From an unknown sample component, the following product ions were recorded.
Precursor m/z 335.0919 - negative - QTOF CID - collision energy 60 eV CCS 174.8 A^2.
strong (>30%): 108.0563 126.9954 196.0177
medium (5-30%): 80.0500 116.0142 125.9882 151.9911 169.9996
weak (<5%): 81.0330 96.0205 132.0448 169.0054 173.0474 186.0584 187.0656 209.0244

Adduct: [M-H]-. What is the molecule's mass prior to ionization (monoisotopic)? 336.0989. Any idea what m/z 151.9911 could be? C7H3ClNO-. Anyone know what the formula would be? C15H17ClN4O3. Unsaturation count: 9. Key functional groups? amide, methoxy, benzene ring, aryl chloride. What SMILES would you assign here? COc1cc(Cl)ccc1C(=O)NCC1CCC(c2ncn[nH]2)O1. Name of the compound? 4-chloro-2-methoxy-N-{[(2R,5S)-5-(1H-1,2,4-triazol-5-yl)oxolan-2-yl]methyl}benzamide.
